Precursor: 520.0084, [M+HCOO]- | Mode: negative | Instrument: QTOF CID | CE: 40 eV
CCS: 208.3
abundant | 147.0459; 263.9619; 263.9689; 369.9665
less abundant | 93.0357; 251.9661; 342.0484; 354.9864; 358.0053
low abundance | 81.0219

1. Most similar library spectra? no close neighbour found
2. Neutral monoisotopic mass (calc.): 475.0089
3. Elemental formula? C21H18BrNO5S
4. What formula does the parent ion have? C22H19BrNO7S-
5. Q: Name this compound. N-[(3-bromophenyl)methyl]-N-(1,1-dioxo-1lambda6-thiolan-3-yl)-2-oxo-2H-chromene-3-carboxamide
6. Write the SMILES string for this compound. O=C(c1cc2ccccc2oc1=O)N(Cc1cccc(Br)c1)C1CCS(=O)(=O)C1
